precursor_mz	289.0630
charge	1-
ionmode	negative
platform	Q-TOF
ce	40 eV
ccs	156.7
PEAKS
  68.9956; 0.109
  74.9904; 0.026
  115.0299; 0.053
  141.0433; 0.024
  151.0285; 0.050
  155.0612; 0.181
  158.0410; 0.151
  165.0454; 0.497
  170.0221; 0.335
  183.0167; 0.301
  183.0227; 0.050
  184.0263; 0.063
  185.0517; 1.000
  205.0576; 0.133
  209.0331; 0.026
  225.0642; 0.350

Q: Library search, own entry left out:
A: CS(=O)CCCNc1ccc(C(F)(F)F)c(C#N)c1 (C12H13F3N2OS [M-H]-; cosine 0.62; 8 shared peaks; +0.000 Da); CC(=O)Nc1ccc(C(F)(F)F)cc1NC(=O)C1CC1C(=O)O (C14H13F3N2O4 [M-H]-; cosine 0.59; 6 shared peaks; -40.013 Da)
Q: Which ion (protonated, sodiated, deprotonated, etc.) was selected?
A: [M-H]-
Q: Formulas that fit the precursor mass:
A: C12H13F3N2OS (+0.7 ppm), C16H15ClO3 (-2.4 ppm), C15H12F2N2S (+4.7 ppm), C17H10F4 (-5.5 ppm); 56 CHNOPSFCl formulas within 10 ppm
Q: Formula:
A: C12H13F3N2OS
Q: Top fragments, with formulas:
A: 225.0642 C11H8F3N2-; 185.0517 C11H6FN2-; 170.0221 C8H3F3N-
Q: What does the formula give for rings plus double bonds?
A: 6
Q: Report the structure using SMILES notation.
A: CC(CNc1cc(C#N)ccc1C(F)(F)F)S(C)=O
